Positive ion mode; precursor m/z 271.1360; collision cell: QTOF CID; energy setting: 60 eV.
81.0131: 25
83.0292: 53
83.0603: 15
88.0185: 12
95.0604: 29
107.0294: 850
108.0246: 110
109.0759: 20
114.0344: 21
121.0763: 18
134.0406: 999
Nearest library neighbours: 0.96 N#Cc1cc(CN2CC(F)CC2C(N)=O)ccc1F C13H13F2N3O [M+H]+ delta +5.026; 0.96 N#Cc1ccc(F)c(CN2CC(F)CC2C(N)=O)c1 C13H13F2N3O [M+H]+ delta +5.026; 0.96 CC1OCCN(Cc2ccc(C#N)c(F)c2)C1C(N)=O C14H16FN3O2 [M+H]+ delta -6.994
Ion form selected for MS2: [M+H]+
What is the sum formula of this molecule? C15H15FN4
Can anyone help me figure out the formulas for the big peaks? 134.0406 C8H5FN+, 107.0294 C7H4F+
Total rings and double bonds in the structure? 10
Structure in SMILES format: Cc1cnn(C2CN(Cc3ccc(C#N)cc3F)C2)c1
Molecule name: 3-fluoro-4-{[3-(4-methyl-1H-pyrazol-1-yl)azetidin-1-yl]methyl}benzonitrile
